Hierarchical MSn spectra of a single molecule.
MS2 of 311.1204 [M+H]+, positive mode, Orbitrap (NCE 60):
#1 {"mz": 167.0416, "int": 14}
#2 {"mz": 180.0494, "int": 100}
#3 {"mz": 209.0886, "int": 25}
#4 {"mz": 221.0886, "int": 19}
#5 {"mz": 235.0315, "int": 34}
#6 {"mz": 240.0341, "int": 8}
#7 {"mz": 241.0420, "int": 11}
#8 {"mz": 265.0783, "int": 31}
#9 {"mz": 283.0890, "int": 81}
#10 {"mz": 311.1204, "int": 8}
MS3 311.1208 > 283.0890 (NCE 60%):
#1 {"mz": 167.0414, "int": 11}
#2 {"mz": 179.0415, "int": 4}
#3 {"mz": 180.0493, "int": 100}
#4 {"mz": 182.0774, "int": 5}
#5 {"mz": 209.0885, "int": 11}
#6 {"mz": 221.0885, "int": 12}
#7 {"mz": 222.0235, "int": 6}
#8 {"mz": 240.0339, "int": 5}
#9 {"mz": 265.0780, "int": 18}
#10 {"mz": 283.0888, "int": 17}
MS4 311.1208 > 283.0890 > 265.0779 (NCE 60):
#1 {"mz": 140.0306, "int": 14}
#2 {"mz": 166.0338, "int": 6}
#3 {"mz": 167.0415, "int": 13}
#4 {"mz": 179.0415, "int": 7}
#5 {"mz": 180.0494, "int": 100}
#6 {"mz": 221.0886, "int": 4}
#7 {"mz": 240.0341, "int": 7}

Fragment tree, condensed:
C15H17F2N2O3+ -(C2H4)-> C13H13F2N2O3+ -(H2O)-> C13H11F2N2O2+
FORMULA	C15H16F2N2O3
SMILES	CCCNc1c(F)cc2c(=O)c(C(=O)O)cn(CC)c2c1F
